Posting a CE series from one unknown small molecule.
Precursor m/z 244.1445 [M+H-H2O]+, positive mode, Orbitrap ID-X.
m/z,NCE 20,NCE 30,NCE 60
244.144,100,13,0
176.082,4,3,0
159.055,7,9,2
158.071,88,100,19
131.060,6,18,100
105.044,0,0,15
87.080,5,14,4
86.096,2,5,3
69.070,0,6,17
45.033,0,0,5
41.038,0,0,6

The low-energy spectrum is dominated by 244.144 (C14H18N3O+), the high-energy spectrum by 131.060 (C8H7N2+).
Top-ranked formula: C14H19N3O2
SMILES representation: CC(O)C(C)(C)NC(=O)Cc1cn2ccccc2n1
